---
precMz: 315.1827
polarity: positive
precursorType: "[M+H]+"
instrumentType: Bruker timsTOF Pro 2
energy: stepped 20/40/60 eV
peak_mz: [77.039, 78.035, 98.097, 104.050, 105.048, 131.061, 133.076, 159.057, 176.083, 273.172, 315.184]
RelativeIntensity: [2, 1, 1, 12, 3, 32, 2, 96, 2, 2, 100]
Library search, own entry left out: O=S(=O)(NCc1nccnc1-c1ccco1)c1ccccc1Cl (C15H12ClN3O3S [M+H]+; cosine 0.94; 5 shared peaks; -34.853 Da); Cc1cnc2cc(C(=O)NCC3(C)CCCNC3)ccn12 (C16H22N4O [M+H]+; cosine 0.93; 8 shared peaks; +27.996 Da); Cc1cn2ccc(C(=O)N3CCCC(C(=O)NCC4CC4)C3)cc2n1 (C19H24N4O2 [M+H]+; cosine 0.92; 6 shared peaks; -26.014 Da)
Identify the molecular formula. C17H22N4O2
Resolved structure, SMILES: CC(=O)N1CCC(CNC(=O)c2ccn3c(C)cnc3c2)CC1
